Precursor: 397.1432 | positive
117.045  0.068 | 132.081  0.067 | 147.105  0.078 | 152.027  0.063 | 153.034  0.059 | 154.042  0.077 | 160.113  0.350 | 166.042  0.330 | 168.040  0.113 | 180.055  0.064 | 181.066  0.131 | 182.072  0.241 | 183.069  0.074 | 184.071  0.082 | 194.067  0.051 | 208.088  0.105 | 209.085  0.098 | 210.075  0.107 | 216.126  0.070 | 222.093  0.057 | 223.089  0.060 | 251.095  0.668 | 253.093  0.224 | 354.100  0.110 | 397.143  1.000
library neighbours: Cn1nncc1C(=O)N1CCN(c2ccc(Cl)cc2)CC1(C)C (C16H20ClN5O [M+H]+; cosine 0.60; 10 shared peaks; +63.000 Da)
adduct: [M+H]+
neutral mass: 396.1353
formula: C21H21ClN4O2
fragments: 251.095 C13H16ClN2O+; 166.042 C9H9ClN+; 160.113 C11H14N+
smiles: O=C(C(=O)Nc1ccc(C#N)cc1)N1CCN(c2ccc(CC)c(Cl)c2)CC1
instrument: Bruker timsTOF Pro 2
collision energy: stepped 20/40/60 eV
ccs: 211.4
